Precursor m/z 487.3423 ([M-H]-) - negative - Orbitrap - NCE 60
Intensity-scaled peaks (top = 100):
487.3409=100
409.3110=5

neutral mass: 488.3502
precursor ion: C30H47O5-
fragments: 409.3110 C28H41O2-
formula: C30H48O5
rdbe: 7
class: Lipids and lipid-like molecules > Prenol lipids > Triterpenoids
np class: Terpenoids; Triterpenoids
groups: carboxylic acid, alcohol
smiles: CC1CCC2(C(=O)O)CCC3(C)C(=CCC4C5(C)CC(O)C(O)C(C)(CO)C5CCC43C)C2C1C
name: Asiatic acid
reported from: Centella asiatica, Shorea robusta, among others
